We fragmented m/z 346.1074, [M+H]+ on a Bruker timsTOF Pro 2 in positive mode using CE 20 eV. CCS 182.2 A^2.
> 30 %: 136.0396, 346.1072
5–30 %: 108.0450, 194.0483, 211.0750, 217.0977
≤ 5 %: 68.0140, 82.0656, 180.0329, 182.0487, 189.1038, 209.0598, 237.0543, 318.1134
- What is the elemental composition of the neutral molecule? C16H16ClN5O2
- SMILES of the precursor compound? O=C(c1conc1C1CC1)N1CC2CC1CN2c1ncc(Cl)cn1
